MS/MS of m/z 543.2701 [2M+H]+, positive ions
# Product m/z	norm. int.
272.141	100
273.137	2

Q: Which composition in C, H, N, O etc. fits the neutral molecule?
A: C15H17N3O2
Q: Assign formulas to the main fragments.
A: 272.141 C15H18N3O2+
Q: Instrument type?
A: Bruker timsTOF Pro 2
Q: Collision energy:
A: 20 eV
Q: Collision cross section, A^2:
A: 248.1
